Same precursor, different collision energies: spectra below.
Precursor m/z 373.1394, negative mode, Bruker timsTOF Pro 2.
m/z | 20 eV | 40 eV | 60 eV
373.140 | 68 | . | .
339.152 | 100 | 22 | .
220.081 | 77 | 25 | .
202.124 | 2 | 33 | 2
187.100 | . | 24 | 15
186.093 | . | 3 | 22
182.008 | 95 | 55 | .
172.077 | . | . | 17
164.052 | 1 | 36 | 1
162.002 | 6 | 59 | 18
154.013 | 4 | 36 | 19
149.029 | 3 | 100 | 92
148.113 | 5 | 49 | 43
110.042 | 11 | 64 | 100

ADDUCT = [M-H]-
FORMULA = C20H23FN2O2S
SMILES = CC(C)(C)c1ccc(NC(=O)CSCC(=O)Nc2ccc(F)cc2)cc1
